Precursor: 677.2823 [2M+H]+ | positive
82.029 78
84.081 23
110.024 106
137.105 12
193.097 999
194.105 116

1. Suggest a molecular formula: C18H18N4O3
2. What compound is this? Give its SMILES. Cc1cc(C(=O)N2CCCCC2c2nc(-c3ccccc3)no2)on1
3. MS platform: Bruker timsTOF Pro 2
4. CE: 60 eV
